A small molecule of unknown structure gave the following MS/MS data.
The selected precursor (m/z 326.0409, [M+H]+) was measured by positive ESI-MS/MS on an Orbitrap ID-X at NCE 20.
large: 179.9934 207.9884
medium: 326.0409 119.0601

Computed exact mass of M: 325.0344. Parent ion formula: C16H12N3OS2+. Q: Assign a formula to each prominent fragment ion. 179.9934 C8H6NS2+, 119.0601 C7H7N2+. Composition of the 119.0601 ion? C7H7N2+. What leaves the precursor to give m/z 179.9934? C8H6N2O. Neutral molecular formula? C16H11N3OS2. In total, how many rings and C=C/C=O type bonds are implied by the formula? 13. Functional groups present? benzene ring, thiophene, thiazole. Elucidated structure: c1ccc(-c2noc(Cc3nc(-c4cccs4)cs3)n2)cc1.
